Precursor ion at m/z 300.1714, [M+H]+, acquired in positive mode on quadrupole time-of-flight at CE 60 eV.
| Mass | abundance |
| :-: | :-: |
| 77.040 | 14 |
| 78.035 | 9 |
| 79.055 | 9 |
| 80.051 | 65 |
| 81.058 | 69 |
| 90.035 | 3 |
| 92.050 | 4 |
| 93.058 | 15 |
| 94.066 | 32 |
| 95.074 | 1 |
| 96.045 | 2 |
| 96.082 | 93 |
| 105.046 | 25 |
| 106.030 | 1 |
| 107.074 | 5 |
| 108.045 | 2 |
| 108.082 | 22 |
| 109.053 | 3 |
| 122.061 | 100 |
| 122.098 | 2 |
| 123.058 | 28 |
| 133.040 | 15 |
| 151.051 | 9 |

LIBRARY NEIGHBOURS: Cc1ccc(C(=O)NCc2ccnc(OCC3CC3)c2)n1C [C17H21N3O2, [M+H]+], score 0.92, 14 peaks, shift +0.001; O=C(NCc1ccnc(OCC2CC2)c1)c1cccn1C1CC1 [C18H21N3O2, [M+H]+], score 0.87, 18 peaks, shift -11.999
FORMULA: C17H21N3O2
PRECURSOR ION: C17H22N3O2+
FRAGMENTS: 122.061 C7H8NO+, 96.082 C6H10N+, 94.066 C6H8N+, 81.058 C5H7N+, 80.051 C5H6N+
GROUPS: amide; pyridine
SMILES: Cc1ccn(C)c1C(=O)NCc1ccnc(OCC2CC2)c1
NAME: N-{[2-(cyclopropylmethoxy)pyridin-4-yl]methyl}-1,3-dimethyl-1H-pyrrole-2-carboxamide
